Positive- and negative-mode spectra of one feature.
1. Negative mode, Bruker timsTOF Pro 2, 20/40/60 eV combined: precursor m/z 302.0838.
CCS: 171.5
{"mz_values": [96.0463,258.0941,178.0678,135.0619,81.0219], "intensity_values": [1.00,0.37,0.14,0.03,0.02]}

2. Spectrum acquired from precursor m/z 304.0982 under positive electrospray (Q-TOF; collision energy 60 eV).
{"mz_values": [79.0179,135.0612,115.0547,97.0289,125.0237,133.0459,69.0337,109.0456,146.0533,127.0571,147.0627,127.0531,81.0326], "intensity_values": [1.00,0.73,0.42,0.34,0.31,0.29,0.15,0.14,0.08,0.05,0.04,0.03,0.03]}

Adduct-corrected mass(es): 303.0911 from 302.0838 as [M-H]-, 303.0909 from 304.0982 as [M+H]+.
What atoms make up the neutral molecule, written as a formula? C16H14FNO4
Which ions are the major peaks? from the [M+H]+ precursor, 135.0612 C9H8F+, 125.0237 C6H5O3+, 115.0547 C9H7+, 97.0289 C5H5O2+, 79.0179 C5H3O+
Candidate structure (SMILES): O=C(O)c1ccc(CNC(=O)C2CCc3cc(F)ccc32)o1
